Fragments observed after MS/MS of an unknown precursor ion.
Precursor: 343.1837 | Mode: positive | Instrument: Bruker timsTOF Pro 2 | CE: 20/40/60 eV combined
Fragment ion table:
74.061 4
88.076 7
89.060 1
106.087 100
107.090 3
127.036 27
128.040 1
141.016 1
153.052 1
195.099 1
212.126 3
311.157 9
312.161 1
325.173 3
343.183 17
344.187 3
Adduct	[M+H]+
Formula	C17H24F2N2O3
Groups	alcohol; methoxy; urea; benzene ring; aryl fluoride
Smiles	COCC(O)CNC(=O)NCC1(c2ccc(F)cc2F)CCCC1
